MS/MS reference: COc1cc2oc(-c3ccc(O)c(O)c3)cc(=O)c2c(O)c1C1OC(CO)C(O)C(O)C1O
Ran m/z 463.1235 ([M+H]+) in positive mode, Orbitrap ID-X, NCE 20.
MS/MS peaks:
TALL [30-100%]: [313.0705, 367.0805, 343.0808, 397.0914, 427.1017, 409.0914, 445.1123]
MEDIUM [5-30%]: [391.0807, 379.0808]
SHORT [0-5%]: [463.1230, 381.0974, 353.1013]
